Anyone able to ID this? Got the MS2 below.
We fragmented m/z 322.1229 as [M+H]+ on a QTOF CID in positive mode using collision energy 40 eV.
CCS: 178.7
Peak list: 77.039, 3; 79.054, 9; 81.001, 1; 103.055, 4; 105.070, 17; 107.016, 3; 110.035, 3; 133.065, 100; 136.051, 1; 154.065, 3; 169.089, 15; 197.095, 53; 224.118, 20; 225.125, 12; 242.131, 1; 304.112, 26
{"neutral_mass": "321.1147", "precursor_ion": "C15H20N3O3S+", "formula": "C15H19N3O3S", "name": "4-ethyl-N-[1-(2-methanesulfonylethyl)-1H-pyrazol-3-yl]benzamide", "smiles": "CCc1ccc(C(=O)Nc2ccn(CCS(C)(=O)=O)n2)cc1"}
